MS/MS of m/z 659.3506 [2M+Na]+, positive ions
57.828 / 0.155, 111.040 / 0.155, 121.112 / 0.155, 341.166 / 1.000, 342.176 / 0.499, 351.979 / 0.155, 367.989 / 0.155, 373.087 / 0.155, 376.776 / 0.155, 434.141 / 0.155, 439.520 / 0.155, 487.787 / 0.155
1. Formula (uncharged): C15H22N6O2
2. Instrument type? Bruker timsTOF Pro 2
3. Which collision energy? 60 eV
4. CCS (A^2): 251.4
